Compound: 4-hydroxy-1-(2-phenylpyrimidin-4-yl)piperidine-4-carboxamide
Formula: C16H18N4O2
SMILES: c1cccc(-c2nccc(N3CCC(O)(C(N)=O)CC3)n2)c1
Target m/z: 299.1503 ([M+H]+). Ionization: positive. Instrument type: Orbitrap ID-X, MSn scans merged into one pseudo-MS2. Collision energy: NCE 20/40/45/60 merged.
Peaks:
- s [> 30 %]: 184.087 [C11H10N3+]; 254.129 [C15H16N3O+]; 299.150 [C16H19N4O2+]; 155.060 [C10H7N2+]
- m [5–30 %]: 172.087 [C10H10N3+]; 54.034 [C3H4N+]; 104.049; 128.049; 81.045 [C4H5N2+]; 95.049 [C6H7O+]; 77.039 [C6H5+]
- w [≤ 5 %]: 55.018 [C3H3O+]; 51.023 [C4H3+]; 69.045 [C3H5N2+]; 84.044 [C4H6NO+]; 52.018 [C3H2N+]
